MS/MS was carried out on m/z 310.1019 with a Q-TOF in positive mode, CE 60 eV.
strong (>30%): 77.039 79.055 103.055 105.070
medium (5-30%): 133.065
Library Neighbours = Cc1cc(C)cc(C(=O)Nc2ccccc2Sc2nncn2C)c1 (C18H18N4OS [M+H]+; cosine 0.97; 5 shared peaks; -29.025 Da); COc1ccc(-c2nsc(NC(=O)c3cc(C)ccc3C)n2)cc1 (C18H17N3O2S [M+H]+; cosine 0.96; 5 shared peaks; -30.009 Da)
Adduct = [M+H]+
Formula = C17H15N3OS
Diagnostic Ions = 77.039 = phenyl
Rdbe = 12
Groups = amide, benzene ring
Smiles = Cc1ccc(C)c(C(=O)Nc2nc(-c3ccccc3)ns2)c1
